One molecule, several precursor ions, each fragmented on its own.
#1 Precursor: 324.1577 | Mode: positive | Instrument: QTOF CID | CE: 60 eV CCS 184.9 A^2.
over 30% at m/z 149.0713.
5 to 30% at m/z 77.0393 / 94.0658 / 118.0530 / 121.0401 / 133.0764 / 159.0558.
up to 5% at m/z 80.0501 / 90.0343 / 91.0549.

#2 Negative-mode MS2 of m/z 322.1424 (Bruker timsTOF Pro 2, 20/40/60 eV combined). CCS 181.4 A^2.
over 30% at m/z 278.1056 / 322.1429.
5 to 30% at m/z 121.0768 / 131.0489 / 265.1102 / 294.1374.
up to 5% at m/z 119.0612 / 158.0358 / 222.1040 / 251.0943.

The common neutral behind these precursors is 323.1504 from 324.1577 as [M+H]+; 323.1497 from 322.1424 as [M-H]-.
formula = C16H17N7O
fragments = from the [M-H]- precursor, 222.1040 C14H12N3-; 121.0768 C7H9N2-; 119.0612 C7H7N2-
smiles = Cn1nnnc1-c1cccc(NC(=O)c2[nH]nc3c2CCCC3)c1
